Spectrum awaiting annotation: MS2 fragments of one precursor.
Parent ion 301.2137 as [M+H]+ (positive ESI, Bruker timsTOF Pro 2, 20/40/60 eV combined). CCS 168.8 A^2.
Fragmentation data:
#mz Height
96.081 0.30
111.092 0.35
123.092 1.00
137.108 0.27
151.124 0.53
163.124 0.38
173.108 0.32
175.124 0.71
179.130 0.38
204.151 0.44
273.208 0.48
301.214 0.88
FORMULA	C16H24N6
NAME	2-{1-[(1-ethyl-1H-1,2,3-triazol-5-yl)methyl]pyrrolidin-2-yl}-4,5,6,7-tetrahydro-1H-1,3-benzodiazole
SMILES	CCn1nncc1CN1CCCC1c1nc2c([nH]1)CCCC2
